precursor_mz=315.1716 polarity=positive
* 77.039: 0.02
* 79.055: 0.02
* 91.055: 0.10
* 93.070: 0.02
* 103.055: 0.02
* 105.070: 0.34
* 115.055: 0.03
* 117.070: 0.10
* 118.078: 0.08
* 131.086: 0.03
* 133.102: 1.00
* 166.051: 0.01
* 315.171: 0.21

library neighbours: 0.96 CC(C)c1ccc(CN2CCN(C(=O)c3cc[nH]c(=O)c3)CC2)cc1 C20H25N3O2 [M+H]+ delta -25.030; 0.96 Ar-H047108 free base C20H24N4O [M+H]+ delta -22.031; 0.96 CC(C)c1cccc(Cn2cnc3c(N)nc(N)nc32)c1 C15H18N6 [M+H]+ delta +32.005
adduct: [M+H]+
candidate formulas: C8H23FN8O2S (-1.7 ppm), C18H22N2O3 (+4.1 ppm), C15H26N2O3S (-6.7 ppm); 36 CHNOPSFCl formulas within 10 ppm
formula: C18H22N2O3
precursor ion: C18H23N2O3+
smiles: c1(C2CCCO2)ocnc1C(=O)NCc1ccc(C(C)C)cc1
instrument: Bruker timsTOF Pro 2
collision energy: 20/40/60 eV combined
ccs: 181.0
